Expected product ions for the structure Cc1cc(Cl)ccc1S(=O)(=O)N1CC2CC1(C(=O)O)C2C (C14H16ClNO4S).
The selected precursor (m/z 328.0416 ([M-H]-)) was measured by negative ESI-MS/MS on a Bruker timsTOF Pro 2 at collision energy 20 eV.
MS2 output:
strong (>30%): 203.9896 284.0517 328.0412
medium (5-30%): 188.9781
weak (<5%): 125.0162 187.9704 230.0041
CCS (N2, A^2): 180.4
